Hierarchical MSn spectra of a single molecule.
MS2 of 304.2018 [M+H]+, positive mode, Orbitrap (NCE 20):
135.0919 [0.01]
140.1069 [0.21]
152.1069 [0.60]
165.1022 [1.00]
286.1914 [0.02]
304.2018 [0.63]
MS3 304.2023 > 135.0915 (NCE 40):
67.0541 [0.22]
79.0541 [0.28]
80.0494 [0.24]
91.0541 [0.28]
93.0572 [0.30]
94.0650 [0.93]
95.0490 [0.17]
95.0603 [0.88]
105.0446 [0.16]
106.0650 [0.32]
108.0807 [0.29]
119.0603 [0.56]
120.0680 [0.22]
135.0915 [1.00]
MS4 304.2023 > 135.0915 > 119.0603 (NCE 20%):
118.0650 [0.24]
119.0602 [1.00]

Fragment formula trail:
C17H26N3O2+ -(C9H15NO2)-> C8H11N2+ -(CH4)-> C7H7N2+
Question: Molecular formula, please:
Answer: C17H25N3O2
Question: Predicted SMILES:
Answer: Cn1nccc1C1OCCC1CN1CC2CC3CC2C1C3O
